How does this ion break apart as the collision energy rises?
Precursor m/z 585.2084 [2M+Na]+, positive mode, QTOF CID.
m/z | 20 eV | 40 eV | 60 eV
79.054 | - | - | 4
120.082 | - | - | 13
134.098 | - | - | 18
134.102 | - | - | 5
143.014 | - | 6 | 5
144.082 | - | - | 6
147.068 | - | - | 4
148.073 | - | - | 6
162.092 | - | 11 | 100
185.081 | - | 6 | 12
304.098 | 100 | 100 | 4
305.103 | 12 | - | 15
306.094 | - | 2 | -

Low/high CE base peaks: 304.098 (C14H19NNaO3S+) / 162.092 (C10H12NO+).
Fragment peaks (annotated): 304.098 C14H19NNaO3S+, 162.092 C10H12NO+, 134.098 C9H12N+, 120.082 C8H10N+. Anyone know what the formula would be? C14H19NO3S. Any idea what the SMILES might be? Cc1cc(C)c2c(c1)N(S(=O)(=O)C1(C)CC1)CCO2.
